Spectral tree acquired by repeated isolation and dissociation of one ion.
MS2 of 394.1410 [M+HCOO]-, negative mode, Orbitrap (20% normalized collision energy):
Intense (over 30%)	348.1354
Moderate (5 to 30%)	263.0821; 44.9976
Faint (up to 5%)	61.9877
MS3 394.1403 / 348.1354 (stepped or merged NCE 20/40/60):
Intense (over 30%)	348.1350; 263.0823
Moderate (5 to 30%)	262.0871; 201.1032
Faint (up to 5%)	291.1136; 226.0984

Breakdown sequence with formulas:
C21H20N3O5-, minus CH2O2 gives C20H18N3O3-
Question: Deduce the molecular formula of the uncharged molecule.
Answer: C20H19N3O3
Question: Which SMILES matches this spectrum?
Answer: CNC(=O)C1Cc2c([nH]c3ccccc23)C(c2ccc3c(c2)OCO3)N1
